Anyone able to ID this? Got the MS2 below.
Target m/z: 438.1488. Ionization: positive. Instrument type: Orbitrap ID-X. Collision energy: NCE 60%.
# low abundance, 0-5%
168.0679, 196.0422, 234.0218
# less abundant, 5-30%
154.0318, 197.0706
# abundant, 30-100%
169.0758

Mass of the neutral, [M+H]+ basis: 438.1488 - 1.0073 = 437.1415 Da
Note: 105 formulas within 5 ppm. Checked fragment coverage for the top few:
C16H23N9O2S2 -0.2 ppm, 100%
C20H24FN3O5S -1.3 ppm, 100%
C23H23N3O4S +1.4 ppm, 100%
Spectrum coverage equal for C23H23N3O4S and C16H23N9O2S2. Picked C23H23N3O4S, +1.4 ppm, RDBE 14.
Interpreting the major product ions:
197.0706 C12H9N2O+, loss of C11H15NO3S
169.0758 C11H9N2+, loss of C12H15NO4S
154.0318 C7H8NOS+, loss of C16H16N2O3
The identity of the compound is c12cccc3cccc(c13)NC(CC(=O)Nc1sc(C)c(C)c1C(=O)OCC)C(=O)N2, formula C23H23N3O4S.
